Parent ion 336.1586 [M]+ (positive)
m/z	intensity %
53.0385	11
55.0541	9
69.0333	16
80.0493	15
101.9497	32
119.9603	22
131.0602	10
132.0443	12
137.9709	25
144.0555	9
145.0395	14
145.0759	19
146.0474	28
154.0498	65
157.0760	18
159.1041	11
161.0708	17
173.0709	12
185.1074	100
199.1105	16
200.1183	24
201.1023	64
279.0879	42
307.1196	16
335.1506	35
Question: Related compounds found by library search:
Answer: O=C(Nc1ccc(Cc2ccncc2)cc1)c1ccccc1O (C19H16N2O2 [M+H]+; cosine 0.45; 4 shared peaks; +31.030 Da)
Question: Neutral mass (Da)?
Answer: 336.1586
Question: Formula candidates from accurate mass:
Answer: C19H20N4O2 (+1.6 ppm), C9H18F2N10O2 (+2.7 ppm), C19H28OS2 (+2.9 ppm), C17H25N2O3P (-3.4 ppm); 23 CHNOPSFCl formulas within 5 ppm
Question: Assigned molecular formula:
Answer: C19H20N4O2
Question: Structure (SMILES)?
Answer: c1cc(N2CCCCC2)ccc1-c1noc(-c2cc(C3CC3)on2)n1
Question: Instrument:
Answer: Orbitrap ID-X
Question: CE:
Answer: NCE 60
